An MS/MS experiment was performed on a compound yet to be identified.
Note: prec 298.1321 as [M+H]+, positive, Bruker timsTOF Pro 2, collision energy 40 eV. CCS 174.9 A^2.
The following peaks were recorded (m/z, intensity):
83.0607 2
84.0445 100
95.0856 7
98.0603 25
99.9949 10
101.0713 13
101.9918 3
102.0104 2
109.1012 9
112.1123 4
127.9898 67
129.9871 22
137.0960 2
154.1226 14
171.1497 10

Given [M+H]+, one obtains M = 298.1321 - 1.0073 = 297.1248 Da.
Taking C14H20ClN3O2 from the 29 candidates at 10 ppm (+1.4 ppm error, RDBE 6).
Interpreting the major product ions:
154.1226 C9H16NO+, loss of C5H5ClN2O
127.9898 C5H3ClNO+, loss of C9H18N2O
101.0713 C4H9N2O+, loss of C10H12ClNO
98.0603 C5H8NO+, loss of C9H13ClN2O
84.0445 C4H6NO+, loss of C10H15ClN2O
The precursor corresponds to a C14H20ClN3O2 species with structure CC(C)(C)C1NC(=O)CCC1NC(=O)c1cc(Cl)c[nH]1.
